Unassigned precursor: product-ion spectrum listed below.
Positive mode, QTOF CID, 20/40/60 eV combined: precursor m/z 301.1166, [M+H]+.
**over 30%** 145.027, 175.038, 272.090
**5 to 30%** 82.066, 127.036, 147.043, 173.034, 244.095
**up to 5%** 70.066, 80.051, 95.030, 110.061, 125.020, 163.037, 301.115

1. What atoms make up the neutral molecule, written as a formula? C14H15F3N2O2
2. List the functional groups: amide, secondary amine, benzene ring, piperidine, pyrrolidine, trifluoromethyl
3. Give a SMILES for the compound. O=C(COc1cccc(C(F)(F)F)c1)NC1C2CNCC21
